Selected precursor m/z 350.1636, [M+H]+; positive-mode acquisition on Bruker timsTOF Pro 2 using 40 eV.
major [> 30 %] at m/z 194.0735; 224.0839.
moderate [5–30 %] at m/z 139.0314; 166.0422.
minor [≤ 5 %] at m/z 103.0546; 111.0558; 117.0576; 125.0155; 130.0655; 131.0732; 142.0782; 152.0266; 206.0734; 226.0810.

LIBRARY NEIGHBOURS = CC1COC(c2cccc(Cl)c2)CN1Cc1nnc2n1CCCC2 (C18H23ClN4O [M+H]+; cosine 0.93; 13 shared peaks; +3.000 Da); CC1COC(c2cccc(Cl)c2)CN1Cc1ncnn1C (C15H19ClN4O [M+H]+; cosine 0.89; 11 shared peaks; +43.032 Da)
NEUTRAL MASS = 349.1557
FORMULA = C18H24ClN3O2
RDBE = 8
GROUPS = amide; tertiary amine; nitrile; benzene ring; morpholine; aryl chloride
SMILES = CC1COC(c2cccc(Cl)c2)CN1CCC(=O)N(C)CCC#N
